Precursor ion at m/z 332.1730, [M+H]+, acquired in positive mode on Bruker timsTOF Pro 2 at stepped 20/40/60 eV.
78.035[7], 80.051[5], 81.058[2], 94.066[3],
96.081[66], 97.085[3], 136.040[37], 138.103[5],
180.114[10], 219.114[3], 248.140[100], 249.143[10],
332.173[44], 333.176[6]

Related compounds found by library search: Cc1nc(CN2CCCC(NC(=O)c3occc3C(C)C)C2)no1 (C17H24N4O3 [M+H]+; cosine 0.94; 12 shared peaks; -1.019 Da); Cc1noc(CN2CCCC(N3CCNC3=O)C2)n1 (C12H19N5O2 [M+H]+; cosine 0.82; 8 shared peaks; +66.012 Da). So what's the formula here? C16H21N5O3. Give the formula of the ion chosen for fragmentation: C16H22N5O3+. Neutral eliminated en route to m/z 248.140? C3H4N2O. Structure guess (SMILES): COc1ncccc1C(=O)NC1CCCN(Cc2noc(C)n2)C1.
